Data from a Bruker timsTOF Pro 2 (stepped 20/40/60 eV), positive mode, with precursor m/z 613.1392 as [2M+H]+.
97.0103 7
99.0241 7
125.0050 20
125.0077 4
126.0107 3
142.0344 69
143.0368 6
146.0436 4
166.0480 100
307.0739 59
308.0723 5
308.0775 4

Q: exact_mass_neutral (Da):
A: 306.0650
Q: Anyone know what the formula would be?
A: C12H13F3N2O2S
Q: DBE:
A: 6
Q: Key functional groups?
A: amide; lactam; thiophene; trifluoromethyl
Q: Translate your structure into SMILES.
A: Cc1ccc(C(=O)NC2CC(=O)N(CC(F)(F)F)C2)s1
